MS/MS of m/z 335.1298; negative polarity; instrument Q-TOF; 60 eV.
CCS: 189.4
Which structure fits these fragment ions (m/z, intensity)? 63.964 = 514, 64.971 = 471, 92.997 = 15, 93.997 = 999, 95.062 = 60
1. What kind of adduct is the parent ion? [M-H]-
2. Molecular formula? C14H20N6O2S
3. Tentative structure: CNS(=O)(=O)C1CCN(c2ccc(-n3nc(C)cc3C)nn2)C1
